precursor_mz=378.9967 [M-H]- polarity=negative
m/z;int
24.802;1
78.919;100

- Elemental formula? C12H17BrN2O5S
- Parent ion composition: C12H16BrN2O5S-
- Candidate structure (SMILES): O=S(=O)(c1cc(C(=O)O)oc1Br)N1CCN(C(C)C)CC1
- MS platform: Bruker timsTOF Pro 2
- Which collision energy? 60 eV
- CCS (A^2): 178.4
